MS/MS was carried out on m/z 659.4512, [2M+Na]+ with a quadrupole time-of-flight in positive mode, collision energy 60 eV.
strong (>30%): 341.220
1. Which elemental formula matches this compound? C19H30N2O2
2. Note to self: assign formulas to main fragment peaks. 341.220 C19H30N2NaO2+
3. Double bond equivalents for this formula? 6
